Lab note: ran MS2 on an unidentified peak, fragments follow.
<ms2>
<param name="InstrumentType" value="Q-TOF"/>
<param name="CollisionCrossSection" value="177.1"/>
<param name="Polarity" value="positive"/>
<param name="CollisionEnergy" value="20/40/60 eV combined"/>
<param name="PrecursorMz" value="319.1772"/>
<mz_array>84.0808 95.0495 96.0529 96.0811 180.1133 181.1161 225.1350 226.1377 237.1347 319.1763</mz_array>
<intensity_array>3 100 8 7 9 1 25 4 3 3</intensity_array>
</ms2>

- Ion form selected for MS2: [M+H]+
- So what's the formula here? C16H22N4O3
- Structure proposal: Cc1noc(CN2CCCCC(NCc3ccoc3C)C2=O)n1
